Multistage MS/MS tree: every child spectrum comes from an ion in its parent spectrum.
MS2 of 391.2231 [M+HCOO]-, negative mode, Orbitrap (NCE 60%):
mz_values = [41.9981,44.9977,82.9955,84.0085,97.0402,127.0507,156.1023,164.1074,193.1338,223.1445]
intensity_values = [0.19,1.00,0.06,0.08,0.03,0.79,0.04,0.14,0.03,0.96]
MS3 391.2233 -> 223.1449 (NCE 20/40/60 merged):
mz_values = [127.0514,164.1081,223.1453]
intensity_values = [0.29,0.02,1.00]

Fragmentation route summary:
C21H31N2O5- -(C9H12O3)-> C12H19N2O2-
- Which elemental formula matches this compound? C20H30N2O3
- Connectivity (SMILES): O=C(NC1COCC1NC(=O)C1CCC=CCC1)C1CCC=CCC1
